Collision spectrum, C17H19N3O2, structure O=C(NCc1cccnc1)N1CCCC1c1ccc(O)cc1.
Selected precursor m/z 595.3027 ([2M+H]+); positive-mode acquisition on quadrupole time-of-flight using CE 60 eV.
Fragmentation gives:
Large (30-100%) at m/z 135.0555,298.1559.
Medium (5-30%) at m/z 147.0795,164.1073.
Small (0-5%) at m/z 93.0579,109.0757,148.0749.
